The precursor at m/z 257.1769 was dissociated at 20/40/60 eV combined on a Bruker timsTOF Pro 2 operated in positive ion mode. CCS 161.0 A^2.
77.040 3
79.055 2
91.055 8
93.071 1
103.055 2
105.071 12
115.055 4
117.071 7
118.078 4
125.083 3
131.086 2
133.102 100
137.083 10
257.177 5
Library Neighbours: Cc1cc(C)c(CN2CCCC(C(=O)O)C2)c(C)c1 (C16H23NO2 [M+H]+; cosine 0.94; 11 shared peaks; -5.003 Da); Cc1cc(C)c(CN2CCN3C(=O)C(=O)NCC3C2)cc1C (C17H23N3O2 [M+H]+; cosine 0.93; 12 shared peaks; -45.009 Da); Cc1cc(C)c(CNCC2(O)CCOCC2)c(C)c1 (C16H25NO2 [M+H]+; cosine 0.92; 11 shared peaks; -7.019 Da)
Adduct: [M+H]+
Neutral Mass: 256.1688
Candidate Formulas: C12H21FN4O (-1.2 ppm), C15H20N4 (+3.2 ppm), C9H22F2N4O2 (-5.7 ppm), C12H24N4S (-9.9 ppm); 6 CHNOPSFCl formulas within 10 ppm
Formula: C15H20N4
Fragments: 137.083 C6H9N4+; 133.102 C10H13+; 125.083 C5H9N4+; 118.078 C9H10+; 117.071 C9H9+; 115.055 C9H7+; 105.071 C8H9+; 91.055 C7H7+
Diagnostic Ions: 91.055 = benzyl/tropylium; 77.040 = phenyl
Rdbe: 8
Smiles: Cc1cc(C)cc(C)c1CNc1nnc(C)c(C)n1
